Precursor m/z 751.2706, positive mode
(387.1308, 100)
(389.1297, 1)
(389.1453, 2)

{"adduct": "[2M+Na]+", "neutral_mass": "364.1399", "formula": "C19H19F3N2O2", "precursor_ion": "C38H38F6N4NaO4+", "instrument": "Bruker timsTOF Pro 2", "collision_energy": "20 eV", "ccs": "267.9"}
